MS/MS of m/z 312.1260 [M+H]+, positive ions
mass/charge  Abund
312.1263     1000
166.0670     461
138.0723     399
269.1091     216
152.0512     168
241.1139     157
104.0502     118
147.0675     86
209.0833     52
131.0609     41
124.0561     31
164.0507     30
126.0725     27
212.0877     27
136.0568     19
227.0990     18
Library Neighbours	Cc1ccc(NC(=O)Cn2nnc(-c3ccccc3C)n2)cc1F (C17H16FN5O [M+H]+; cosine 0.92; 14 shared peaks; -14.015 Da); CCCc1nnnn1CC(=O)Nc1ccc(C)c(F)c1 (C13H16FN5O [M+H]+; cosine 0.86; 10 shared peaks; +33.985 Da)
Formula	C16H14FN5O
Precursor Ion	C16H15FN5O+
Fragments	166.0670 C9H9FNO+; 152.0512 C8H7FNO+; 138.0723 C8H9FN+
Groups	amide; benzene ring; aryl fluoride
Smiles	Cc1ccc(F)cc1NC(=O)Cn1nnc(-c2ccccc2)n1
Name	N-(5-fluoro-2-methylphenyl)-2-(5-phenyl-2H-1,2,3,4-tetrazol-2-yl)acetamide
Instrument	Bruker timsTOF Pro 2
Collision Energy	20 eV
Ccs	177.4
